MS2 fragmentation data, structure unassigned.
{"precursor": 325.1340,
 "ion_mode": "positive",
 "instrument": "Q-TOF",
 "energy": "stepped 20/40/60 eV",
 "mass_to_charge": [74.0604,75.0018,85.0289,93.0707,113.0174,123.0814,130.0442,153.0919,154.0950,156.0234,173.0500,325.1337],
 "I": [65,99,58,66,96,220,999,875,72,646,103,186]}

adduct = [M+H]+
formula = C14H20N4O3S
smiles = CCc1ccc(C(COC)NC(=O)Nc2nnc(CC)s2)o1
